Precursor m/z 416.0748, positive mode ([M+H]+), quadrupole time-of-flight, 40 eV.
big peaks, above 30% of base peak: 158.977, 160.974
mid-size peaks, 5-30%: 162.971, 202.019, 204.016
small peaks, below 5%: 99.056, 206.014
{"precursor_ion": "C18H18Cl2F2N3O2+", "formula": "C18H17Cl2F2N3O2", "name": "2-{[(3,4-dichlorophenyl)methyl](methyl)amino}-N-{[(3,4-difluorophenyl)carbamoyl]methyl}acetamide", "smiles": "CN(CC(=O)NCC(=O)Nc1ccc(F)c(F)c1)Cc1ccc(Cl)c(Cl)c1"}
